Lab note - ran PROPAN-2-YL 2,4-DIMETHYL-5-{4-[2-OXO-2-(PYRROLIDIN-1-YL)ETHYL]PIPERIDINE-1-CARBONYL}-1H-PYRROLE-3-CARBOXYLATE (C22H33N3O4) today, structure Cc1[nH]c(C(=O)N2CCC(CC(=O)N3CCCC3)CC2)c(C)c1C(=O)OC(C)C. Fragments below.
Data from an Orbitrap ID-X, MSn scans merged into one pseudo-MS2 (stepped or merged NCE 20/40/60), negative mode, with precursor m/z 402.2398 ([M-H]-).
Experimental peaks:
# Abundant [> 30 %]
94.0662 [C6H8N-],137.0719 [C7H9N2O-],163.0875 [C9H11N2O-],245.1291 [C14H17N2O2-],249.1241 [C13H17N2O3-],316.2025 [C18H26N3O2-],402.2398 [C22H32N3O4-]
# Less abundant [5–30 %]
41.9984 [CNO-],61.9877,69.0345 [C4H5O-],124.0766 [C7H10NO-],201.1030 [C12H13N2O-]
# Low abundance [≤ 5 %]
41.0031 [C2HO-],96.0455 [C5H6NO-],119.0614 [C7H7N2-],207.0772 [C10H11N2O3-]
